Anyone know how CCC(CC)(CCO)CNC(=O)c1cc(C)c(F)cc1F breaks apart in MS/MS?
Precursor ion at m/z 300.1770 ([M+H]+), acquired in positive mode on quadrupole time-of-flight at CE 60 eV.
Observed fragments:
tall: 127.0360 155.0310
medium: 101.0199 107.0294
short: 77.0387
